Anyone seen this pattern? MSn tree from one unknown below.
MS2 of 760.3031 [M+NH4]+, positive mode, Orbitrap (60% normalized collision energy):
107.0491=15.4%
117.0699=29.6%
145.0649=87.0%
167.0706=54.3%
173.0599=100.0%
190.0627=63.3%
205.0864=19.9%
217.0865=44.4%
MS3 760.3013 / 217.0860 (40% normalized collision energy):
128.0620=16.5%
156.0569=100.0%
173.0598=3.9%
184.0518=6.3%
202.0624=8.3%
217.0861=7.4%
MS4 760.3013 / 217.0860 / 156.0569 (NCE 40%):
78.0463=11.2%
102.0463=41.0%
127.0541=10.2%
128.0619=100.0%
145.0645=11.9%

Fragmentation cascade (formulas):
C34H50NO18+, minus C21H37NO15 gives C13H13O3+, minus C2H5O2 gives C11H8O+
Formula: C34H46O18
Name: Liriodendrin
Smiles: COc1cc(C2OCC3C(c4cc(OC)c(OC5OC(CO)C(O)C(O)C5O)c(OC)c4)OCC23)cc(OC)c1OC1OC(CO)C(O)C(O)C1O
Reported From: Eleutherococcus senticosus, Viscum album, Kalopanax septemlobus, Sargentodoxa cuneata and others
